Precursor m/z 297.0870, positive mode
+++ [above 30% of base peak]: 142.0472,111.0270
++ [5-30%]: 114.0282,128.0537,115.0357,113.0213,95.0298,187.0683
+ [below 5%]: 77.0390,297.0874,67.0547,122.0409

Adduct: [M+H]+
Formula: C14H14F2N2OS
Precursor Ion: C14H15F2N2OS+
Smiles: O=C(CNc1cc(F)cc(F)c1)NCCc1cccs1
Instrument: Bruker timsTOF Pro 2
Collision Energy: stepped 20/40/60 eV
Ccs: 166.6
